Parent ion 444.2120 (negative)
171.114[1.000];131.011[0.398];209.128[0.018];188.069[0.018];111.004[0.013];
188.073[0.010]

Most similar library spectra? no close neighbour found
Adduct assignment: [M+HCOO]-
Q: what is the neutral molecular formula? C20H28F3N3O2
Proposed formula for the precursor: C21H29F3N3O4-
Major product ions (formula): 171.114 C8H15N2O2-; 131.011 C6H2F3-
What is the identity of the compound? 1-[(2,2-dimethyloxolan-3-yl)methyl]-3-[1-ethyl-2-(3,4,5-trifluorophenyl)pyrrolidin-3-yl]urea
Enter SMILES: CCN1CCC(NC(=O)NCC2CCOC2(C)C)C1c1cc(F)c(F)c(F)c1
MS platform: Bruker timsTOF Pro 2
CE: 40 eV
CCS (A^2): 207.1
